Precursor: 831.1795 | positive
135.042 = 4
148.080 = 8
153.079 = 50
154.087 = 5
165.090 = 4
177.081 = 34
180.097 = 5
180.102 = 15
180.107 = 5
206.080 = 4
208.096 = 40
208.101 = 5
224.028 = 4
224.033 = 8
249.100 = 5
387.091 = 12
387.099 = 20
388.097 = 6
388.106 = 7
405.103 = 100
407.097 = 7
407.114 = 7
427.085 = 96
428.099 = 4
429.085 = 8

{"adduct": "[2M+Na]+", "formula": "C15H18F2N4O5S", "precursor_ion": "C30H36F4N8NaO10S2+", "fragments": "180.102 C10H14NO2+", "rdbe": "8", "groups": "amide, sulfone, methoxy, benzene ring", "smiles": "COc1ccc(NC(=O)C(C)n2nc(C(F)F)c(S(C)(=O)=O)n2)cc1OC", "name": "2-[4-(difluoromethyl)-5-methanesulfonyl-2H-1,2,3-triazol-2-yl]-N-(3,4-dimethoxyphenyl)propanamide", "instrument": "Bruker timsTOF Pro 2", "collision_energy": "60 eV", "ccs": "258.9"}
